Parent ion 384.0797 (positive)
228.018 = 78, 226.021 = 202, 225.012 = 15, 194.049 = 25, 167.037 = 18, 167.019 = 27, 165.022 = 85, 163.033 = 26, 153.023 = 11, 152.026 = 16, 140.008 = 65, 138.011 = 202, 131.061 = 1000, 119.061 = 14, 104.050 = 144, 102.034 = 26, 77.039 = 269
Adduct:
[M+H]+
Neutral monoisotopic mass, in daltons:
383.0720
Formula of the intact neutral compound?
C17H14ClN7S
Main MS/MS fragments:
226.021 C9H9ClN3S+; 77.039 C6H5+
Motif-indicating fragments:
77.039 = phenyl
What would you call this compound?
5-({[5-(2-chlorophenyl)-4-methyl-4H-1,2,4-triazol-3-yl]sulfanyl}methyl)-1-phenyl-1H-1,2,3,4-tetrazole
Proposed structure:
Cn1c(SCc2nnnn2-c2ccccc2)nnc1-c1ccccc1Cl
Instrument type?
Bruker timsTOF Pro 2
CE:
40 eV
Collision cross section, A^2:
190.6
